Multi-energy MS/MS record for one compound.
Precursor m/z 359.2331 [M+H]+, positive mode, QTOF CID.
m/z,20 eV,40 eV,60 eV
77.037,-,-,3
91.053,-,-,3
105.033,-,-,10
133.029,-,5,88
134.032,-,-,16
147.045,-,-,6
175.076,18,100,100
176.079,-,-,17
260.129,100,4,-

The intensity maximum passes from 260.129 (C15H18NO3+) at low energy to 175.076 (C11H11O2+) at high energy.
1. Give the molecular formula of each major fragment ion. 260.129 C15H18NO3+, 175.076 C11H11O2+, 133.029 C8H5O2+, 105.033 C7H5O+
2. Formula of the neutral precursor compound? C21H30N2O3
3. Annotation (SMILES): CCN(CC(=O)N1CCCCCC1)C(=O)c1cccc2c1OCC2(C)C
